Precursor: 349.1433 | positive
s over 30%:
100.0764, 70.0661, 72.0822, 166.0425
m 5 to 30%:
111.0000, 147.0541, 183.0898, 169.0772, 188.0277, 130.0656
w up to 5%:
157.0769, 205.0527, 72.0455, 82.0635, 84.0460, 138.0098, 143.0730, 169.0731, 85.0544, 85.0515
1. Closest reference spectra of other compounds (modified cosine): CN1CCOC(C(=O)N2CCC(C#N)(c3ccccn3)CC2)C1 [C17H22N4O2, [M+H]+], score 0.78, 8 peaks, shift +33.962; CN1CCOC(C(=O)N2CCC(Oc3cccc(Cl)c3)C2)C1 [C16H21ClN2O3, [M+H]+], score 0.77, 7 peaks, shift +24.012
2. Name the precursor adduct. [M+H]+
3. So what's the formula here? C17H21ClN4O2
4. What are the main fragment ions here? 205.0527 C11H10ClN2+, 188.0277 C11H7ClN+, 157.0769 C10H9N2+, 147.0541 C8H7N2O+, 111.0000 C6H4Cl+, 100.0764 C5H10NO+, 72.0822 C4H10N+, 70.0661 C4H8N+
5. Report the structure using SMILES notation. CCc1c(NC(=O)C2CN(C)CCO2)cnn1-c1cccc(Cl)c1
6. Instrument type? Bruker timsTOF Pro 2
7. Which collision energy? 60 eV
8. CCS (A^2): 199.7
